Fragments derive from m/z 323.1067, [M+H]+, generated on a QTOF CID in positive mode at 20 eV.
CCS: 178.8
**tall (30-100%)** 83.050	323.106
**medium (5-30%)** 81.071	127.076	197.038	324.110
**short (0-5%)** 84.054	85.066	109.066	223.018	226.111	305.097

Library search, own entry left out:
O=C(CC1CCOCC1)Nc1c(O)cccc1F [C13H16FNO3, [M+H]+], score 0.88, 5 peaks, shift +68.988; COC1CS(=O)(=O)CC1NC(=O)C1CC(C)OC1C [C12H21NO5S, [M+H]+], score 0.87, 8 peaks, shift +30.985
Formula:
C15H18N2O4S
Elucidated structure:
CS(=O)(=O)c1ccc(-c2noc(CC3CCOCC3)n2)cc1
